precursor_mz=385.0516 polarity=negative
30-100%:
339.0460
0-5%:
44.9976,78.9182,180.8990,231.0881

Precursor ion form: [M+HCOO]-
Deduce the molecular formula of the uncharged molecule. C13H17BrN4O2
Which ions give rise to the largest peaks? 339.0460 C13H16BrN4O2-
Which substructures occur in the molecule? benzene ring; aryl bromide
SMILES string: CCOc1cc(CNc2ncn[nH]2)cc(Br)c1OCC
Instrument: Orbitrap ID-X
Which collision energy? 20% (normalized)
